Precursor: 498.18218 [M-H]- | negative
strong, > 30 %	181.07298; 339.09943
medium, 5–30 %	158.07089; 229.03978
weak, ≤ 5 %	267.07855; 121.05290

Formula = C24H29N5O5S
Precursor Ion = C24H28N5O5S-
Class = Organoheterocyclic compounds / Benzimidazoles
Smiles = CCOC(=O)c1c(C)[nH]c(C)c1S(=O)(=O)N1CCC(C(=O)N2CCn3c2nc2ccccc23)CC1
Instrument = Orbitrap ID-X
Collision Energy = 45% (normalized)
